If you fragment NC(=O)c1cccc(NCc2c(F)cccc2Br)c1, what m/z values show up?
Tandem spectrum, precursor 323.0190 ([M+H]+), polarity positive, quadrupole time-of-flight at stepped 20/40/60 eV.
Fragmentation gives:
- +++ > 30 %: 186.9564 [C7H5BrF+]
- ++ 5–30 %: 107.0300 [C7H4F+],108.0380 [C7H5F+],120.0453 [C7H6NO+],280.0139 [C13H12BrFN+]
- + ≤ 5 %: 92.0506,106.0657 [C7H8N+],149.0717 [C8H9N2O+],323.0200 [C14H13BrFN2O+]
CCS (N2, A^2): 161.9
